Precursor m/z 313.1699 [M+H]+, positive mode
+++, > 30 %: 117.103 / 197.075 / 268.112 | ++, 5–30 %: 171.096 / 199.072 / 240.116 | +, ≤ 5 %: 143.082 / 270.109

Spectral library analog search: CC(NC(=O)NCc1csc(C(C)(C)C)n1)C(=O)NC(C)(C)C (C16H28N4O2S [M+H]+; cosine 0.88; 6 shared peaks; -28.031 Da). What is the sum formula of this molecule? C14H24N4O2S. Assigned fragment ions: 268.112 C12H18N3O2S+, 197.075 C9H13N2OS+, 117.103 C5H13N2O+. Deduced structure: CC(NC(=O)NCCc1csc(C(C)C)n1)C(=O)N(C)C. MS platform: Bruker timsTOF Pro 2. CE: 20 eV. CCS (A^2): 173.2.
